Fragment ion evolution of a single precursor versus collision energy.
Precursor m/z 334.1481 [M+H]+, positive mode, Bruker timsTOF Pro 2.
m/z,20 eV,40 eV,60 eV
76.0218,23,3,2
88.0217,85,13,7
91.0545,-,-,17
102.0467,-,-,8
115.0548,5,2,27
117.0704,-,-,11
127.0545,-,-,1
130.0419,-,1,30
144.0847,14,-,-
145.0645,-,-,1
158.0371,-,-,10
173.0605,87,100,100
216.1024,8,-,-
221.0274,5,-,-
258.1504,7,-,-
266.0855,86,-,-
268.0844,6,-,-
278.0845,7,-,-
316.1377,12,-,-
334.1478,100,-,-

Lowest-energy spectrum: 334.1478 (C18H24NO3S+) on top. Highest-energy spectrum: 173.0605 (C11H9O2+) on top.
Q: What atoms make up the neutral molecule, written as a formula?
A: C18H23NO3S
Q: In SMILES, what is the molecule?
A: CCc1ccc2occ(C(=O)N3CCS(=O)C(C)(C)CC3)c2c1
